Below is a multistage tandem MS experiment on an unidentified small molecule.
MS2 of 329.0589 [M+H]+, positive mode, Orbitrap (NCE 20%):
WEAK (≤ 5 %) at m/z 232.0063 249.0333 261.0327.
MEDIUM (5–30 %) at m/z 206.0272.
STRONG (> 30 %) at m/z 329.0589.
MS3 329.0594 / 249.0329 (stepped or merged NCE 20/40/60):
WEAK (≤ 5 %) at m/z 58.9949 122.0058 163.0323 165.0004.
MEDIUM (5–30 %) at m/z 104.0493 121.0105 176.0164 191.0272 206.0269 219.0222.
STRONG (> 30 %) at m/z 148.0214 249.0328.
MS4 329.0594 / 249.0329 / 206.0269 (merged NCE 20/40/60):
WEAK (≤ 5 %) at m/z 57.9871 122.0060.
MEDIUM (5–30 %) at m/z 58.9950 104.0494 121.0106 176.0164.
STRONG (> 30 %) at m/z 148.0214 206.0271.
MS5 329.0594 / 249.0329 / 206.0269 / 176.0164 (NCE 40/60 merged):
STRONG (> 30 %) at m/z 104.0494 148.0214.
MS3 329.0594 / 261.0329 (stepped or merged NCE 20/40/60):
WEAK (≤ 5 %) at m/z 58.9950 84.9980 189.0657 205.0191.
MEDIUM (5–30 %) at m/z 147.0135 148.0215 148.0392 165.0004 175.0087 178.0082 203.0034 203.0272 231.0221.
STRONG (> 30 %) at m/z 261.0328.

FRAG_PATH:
C16H13N2O4S+, minus C5H4O gives C11H9N2O3S+, minus CHNO gives C10H8NO2S+, minus CH2O gives C9H6NOS+
C16H13N2O4S+, minus C4H4O gives C12H9N2O3S+
Question: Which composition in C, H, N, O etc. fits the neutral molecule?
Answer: C16H12N2O4S
Question: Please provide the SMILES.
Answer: c12cc(-c3ncc(C(=O)NCc4ccoc4)s3)ccc1OCO2
